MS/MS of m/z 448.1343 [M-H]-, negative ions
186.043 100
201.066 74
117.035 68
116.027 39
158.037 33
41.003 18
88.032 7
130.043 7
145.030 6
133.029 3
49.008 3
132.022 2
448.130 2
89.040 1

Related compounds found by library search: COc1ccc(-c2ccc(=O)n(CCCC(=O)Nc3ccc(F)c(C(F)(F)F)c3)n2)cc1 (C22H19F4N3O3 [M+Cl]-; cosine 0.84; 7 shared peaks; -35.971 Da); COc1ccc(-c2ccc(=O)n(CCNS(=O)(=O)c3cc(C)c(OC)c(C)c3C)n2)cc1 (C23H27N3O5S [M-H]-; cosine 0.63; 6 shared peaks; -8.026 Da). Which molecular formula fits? C24H23N3O4S. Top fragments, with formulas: 88.032 C7H4-; 41.003 C2HO-. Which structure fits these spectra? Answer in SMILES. c1ccccc1-c1ccc(C(=O)Nc2sc3c(c2C(=O)NC)CCN(C(=O)OC)C3)cc1. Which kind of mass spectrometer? Orbitrap ID-X, MSn scans merged into one pseudo-MS2. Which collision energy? NCE 20/30/40/60 merged.
